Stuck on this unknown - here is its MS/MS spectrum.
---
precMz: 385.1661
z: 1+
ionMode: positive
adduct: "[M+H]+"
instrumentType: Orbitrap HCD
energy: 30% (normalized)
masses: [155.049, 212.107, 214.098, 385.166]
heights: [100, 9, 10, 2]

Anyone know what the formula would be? C23H20N4O2
Annotated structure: C(=O)(NCCCn1nc(-c2ccncc2)ccc1=O)c1ccc2ccccc2c1
